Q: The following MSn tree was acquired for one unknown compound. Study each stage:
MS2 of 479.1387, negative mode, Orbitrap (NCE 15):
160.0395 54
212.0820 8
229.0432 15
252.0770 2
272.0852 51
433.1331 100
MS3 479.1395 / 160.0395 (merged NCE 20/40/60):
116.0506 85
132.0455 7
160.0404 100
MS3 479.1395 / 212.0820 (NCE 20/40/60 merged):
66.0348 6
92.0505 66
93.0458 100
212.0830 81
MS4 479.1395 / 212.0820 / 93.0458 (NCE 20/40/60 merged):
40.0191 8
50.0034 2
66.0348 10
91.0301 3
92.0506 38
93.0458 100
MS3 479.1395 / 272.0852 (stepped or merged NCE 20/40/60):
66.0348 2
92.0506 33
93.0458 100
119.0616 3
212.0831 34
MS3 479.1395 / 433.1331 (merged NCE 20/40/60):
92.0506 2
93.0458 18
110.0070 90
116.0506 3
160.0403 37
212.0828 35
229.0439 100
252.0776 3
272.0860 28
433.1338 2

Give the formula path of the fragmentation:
C24H23N4O5S-, minus C10H9NO4 gives C14H14N3OS-
C24H23N4O5S-, minus CH2O2 gives C23H21N4O3S-
1. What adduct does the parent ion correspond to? [M+HCOO]-
2. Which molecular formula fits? C23H22N4O3S
3. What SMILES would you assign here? O=C(CNC(=O)c1ccccc1)NCCSc1ccc(C(=O)Nc2ccccc2)cn1
4. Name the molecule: N-PHENYL-6-({2-[2-(PHENYLFORMAMIDO)ACETAMIDO]ETHYL}SULFANYL)PYRIDINE-3-CARBOXAMIDE
